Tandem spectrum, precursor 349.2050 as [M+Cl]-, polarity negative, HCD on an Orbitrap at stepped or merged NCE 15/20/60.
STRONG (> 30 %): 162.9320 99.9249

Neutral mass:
314.2358
Possible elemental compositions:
C10H28F2N8O (+0.6 ppm), C20H30N2O (-0.7 ppm), C15H30F4N2 (+3.5 ppm), C13H27FN8 (+4.2 ppm), C17H31FN2O2 (-4.3 ppm)
Formula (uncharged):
C20H30N2O
